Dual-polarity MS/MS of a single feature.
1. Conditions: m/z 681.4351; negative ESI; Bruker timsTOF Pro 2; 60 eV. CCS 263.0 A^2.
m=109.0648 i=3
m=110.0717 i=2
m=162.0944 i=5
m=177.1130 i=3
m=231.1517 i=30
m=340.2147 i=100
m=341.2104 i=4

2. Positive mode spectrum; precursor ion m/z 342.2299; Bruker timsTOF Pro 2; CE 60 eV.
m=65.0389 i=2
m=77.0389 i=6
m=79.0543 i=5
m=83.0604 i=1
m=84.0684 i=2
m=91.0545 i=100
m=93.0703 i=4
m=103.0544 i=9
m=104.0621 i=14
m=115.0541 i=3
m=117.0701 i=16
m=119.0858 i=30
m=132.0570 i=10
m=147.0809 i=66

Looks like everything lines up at 341.2212 from 681.4351 as [2M-H]-, 341.2226 from 342.2299 as [M+H]+ neutral.
State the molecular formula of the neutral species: C19H27N5O
Assigned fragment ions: from the [M+H]+ precursor, 147.0809 C10H11O+, 119.0858 C9H11+, 117.0701 C9H9+, 104.0621 C8H8+, 91.0545 C7H7+
Q: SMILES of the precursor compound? CCc1nc(CN2CCN(C(=O)c3ccc(C(C)C)cc3)CC2)n[nH]1
